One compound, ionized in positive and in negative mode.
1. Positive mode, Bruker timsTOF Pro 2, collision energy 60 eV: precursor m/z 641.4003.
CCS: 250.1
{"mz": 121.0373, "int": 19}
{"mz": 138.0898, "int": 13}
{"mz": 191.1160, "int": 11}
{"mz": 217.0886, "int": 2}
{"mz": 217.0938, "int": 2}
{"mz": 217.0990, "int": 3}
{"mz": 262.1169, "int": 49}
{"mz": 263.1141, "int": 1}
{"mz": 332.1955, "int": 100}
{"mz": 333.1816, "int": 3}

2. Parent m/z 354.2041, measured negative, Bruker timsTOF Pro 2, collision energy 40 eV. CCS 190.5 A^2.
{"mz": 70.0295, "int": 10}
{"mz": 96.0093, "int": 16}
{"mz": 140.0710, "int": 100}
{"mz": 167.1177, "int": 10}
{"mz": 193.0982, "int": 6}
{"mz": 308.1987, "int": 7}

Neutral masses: 309.2055 from 641.4003 as [2M+Na]+, 309.2059 from 354.2041 as [M+HCOO]-.
1. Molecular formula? C16H27N3O3
2. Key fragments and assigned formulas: from the [M+HCOO]- precursor, 308.1987 C16H26N3O3-, 167.1177 C9H15N2O-, 140.0710 C7H10NO2-, 96.0093 C4H2NO2-, 70.0295 C3H4NO-
3. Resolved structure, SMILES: CCC(CC)c1cc(CNC(=O)NC2CCCCC2O)on1
